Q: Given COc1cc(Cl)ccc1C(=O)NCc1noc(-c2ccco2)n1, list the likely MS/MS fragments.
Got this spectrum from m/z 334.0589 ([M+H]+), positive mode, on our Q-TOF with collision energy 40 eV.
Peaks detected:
major (> 30 %) | 169.0060 [C8H6ClO2+]
moderate (5–30 %) | 111.0004 [C6H4Cl+], 125.9875
minor (≤ 5 %) | 153.9822, 77.0389 [C6H5+]
Collision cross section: 175.3
